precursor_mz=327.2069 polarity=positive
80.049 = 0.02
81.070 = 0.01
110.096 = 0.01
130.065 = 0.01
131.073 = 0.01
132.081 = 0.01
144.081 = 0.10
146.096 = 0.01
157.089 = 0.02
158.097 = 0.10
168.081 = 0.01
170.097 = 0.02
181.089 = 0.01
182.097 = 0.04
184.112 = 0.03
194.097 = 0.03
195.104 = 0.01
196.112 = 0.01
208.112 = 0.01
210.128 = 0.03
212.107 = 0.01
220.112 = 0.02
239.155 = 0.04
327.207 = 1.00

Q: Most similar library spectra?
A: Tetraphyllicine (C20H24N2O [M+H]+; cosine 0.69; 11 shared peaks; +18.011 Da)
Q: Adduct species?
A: [M+H]+
Q: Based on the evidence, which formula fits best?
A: C20H26N2O2
Q: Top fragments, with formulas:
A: 239.155 C16H19N2+, 158.097 C11H12N+, 144.081 C10H10N+
Q: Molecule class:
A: Ajmaline-sarpagine alkaloids
Q: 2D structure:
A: CCC1C2CC3C4N(C)c5ccccc5C45CC(C2C5O)N3C1O
Q: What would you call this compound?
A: Aritmina
Q: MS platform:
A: Orbitrap ID-X
Q: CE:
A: NCE 20/60 merged
